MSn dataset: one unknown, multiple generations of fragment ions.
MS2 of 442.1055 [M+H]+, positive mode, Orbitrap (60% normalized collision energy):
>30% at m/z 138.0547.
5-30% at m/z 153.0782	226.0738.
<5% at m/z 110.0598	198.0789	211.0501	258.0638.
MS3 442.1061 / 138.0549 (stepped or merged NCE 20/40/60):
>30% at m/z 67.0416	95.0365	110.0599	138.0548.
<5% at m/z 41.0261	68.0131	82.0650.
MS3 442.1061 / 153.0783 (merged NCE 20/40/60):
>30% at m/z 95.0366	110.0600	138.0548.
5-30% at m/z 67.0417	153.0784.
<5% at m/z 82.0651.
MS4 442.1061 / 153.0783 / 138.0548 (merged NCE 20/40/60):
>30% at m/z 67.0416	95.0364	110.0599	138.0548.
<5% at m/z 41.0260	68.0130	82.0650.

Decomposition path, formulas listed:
C21H20N3O6S+, minus C14H12N2O4S gives C7H8NO2+
C21H20N3O6S+, minus C13H9N2O4S gives C8H11NO2+, minus CH3 gives C7H8NO2+
State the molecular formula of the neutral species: C21H19N3O6S
Canonical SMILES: c1cc(OC)cc(NS(=O)(=O)c2ccc3c(c2)C(=O)N(C)c2ncccc2O3)c1OC
